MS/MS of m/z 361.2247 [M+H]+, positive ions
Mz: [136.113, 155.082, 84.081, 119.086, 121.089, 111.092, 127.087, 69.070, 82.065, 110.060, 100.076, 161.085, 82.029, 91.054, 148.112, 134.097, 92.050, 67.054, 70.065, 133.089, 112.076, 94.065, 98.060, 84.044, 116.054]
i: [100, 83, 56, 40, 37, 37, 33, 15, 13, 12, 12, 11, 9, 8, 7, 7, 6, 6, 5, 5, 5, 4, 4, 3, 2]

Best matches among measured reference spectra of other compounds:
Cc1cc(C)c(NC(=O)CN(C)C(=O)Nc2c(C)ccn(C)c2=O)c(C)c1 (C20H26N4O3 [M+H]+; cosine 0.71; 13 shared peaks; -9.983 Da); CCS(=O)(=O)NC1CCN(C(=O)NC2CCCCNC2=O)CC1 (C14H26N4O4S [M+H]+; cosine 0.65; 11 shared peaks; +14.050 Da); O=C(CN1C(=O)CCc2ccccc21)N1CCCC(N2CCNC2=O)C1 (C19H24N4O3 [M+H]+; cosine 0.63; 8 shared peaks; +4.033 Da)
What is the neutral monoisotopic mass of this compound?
360.2161
From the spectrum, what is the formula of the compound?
C19H28N4O3
What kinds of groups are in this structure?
amide, lactam, urea, benzene ring
Q: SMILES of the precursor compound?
Cc1cc(C)c(NC(=O)CN(C)C(=O)NC2CCCCNC2=O)c(C)c1
MS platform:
Bruker timsTOF Pro 2
CE:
60 eV
Collision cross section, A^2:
192.8
